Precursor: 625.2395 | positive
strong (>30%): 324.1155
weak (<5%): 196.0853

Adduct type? [2M+Na]+. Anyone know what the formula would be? C16H19N3OS. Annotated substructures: thioether, pyridine. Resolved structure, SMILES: c1cc2c(c(-c3noc(C4CCCSC4)n3)n1)CCCC2. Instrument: Bruker timsTOF Pro 2. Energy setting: 60 eV. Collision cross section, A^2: 242.1.
